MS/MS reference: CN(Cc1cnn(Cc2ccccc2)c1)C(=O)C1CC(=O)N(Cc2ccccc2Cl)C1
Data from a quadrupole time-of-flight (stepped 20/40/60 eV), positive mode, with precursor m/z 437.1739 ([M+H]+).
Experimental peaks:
91.0543 | 98; 125.0158 | 29; 171.0925 | 100; 279.0900 | 18; 437.1748 | 15
CCS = 194.4
